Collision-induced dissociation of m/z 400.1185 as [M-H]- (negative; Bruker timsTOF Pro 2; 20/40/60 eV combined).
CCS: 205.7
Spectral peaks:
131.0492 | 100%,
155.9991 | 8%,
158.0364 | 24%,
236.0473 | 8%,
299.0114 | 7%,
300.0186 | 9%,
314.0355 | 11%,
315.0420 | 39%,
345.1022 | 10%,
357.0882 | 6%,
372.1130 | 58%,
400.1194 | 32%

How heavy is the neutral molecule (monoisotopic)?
401.1255
What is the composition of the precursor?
C19H19ClN5O3-
Empirical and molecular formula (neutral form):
C19H20ClN5O3
Functional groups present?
amide; methoxy; benzene ring; aryl chloride
Elucidated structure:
COc1cc(C(=O)Nc2ccc(-n3cnnn3)cc2)cc(Cl)c1OCC(C)C
